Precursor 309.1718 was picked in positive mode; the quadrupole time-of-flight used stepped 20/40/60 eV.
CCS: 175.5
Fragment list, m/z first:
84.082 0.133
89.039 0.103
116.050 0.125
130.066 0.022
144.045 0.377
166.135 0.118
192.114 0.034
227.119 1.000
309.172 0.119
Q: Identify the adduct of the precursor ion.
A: [M+H]+
Q: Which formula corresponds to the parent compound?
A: C18H20N4O
Q: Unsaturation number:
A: 11
Q: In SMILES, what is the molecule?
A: Cc1cnn(CC2CCCN2C(=O)c2cc3ccccc3[nH]2)c1
Q: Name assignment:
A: 2-{2-[(4-methyl-1H-pyrazol-1-yl)methyl]pyrrolidine-1-carbonyl}-1H-indole
